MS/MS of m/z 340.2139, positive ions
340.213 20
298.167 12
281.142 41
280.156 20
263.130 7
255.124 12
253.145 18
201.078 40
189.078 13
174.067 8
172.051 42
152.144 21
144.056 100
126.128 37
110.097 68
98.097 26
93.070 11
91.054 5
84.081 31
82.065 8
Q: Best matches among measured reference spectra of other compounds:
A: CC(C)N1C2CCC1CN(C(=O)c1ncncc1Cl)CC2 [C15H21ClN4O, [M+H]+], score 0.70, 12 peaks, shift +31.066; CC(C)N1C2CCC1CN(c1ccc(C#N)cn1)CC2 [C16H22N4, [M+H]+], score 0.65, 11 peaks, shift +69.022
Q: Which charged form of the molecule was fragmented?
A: [M+H]+
Q: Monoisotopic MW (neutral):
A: 339.2059
Q: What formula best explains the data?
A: C19H25N5O
Q: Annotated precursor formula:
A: C19H26N5O+
Q: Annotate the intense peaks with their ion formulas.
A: 281.142 C16H17N4O+; 201.078 C10H9N4O+; 172.051 C9H6N3O+; 144.056 C8H6N3+; 126.128 C8H16N+; 110.097 C7H12N+; 98.097 C6H12N+; 84.081 C5H10N+
Q: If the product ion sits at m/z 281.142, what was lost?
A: C3H9N
Q: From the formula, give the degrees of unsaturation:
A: 10
Q: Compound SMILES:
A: CC(C)N1C2CCC1CN(C(=O)c1cc(-n3cccn3)ccn1)CC2
Q: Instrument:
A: Bruker timsTOF Pro 2
Q: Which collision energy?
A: 40 eV
Q: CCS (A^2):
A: 179.9
